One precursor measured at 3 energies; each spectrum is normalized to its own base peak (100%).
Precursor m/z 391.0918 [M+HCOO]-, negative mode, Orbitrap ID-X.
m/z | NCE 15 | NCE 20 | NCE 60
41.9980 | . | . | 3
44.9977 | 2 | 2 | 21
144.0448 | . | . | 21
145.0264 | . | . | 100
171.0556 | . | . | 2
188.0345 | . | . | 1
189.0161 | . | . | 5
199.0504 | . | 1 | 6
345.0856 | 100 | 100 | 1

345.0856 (C18H12F3N2O2-) is most intense at low collision energy but is overtaken by 145.0264 (C7H4F3-) at high collision energy.
FRAGMENTS: 345.0856 C18H12F3N2O2-, 145.0264 C7H4F3-, 144.0448 C9H6NO-
FORMULA: C18H13F3N2O2
SMILES: O=C(NCc1ccc(-c2ccco2)nc1)c1cccc(C(F)(F)F)c1
